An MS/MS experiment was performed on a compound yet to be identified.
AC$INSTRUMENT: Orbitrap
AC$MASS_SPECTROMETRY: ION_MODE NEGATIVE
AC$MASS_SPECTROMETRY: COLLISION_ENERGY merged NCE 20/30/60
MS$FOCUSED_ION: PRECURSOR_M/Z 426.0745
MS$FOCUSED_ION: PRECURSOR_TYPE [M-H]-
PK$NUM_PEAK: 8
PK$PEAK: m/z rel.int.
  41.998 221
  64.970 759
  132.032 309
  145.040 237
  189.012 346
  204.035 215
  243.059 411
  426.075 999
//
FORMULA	C21H15F2N3O3S
GROUPS	sulfonamide, benzene ring, aryl fluoride
SMILES	O=S(=O)(NCc1ccc(F)cc1)c1ccccc1-c1nc(-c2ccc(F)cc2)no1
NAME	2-[3-(4-FLUOROPHENYL)-1,2,4-OXADIAZOL-5-YL]-N-[(4-FLUOROPHENYL)METHYL]BENZENE-1-SULFONAMIDE
